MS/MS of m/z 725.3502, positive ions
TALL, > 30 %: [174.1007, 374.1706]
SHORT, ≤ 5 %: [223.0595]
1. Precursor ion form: [2M+Na]+
2. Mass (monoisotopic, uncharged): 351.1808
3. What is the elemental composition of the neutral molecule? C18H21N7O
4. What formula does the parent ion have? C36H42N14NaO2+
5. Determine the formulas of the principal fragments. 374.1706 C18H21N7NaO+, 223.0595 C10H8N4NaO+, 174.1007 C8H13N3Na+
6. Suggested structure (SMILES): Cn1ccnc1C1CCN(C(=O)Nc2ccn(Cc3ccncc3)n2)C1
7. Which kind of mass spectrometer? Bruker timsTOF Pro 2
8. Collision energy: 20/40/60 eV combined
9. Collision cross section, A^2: 252.7
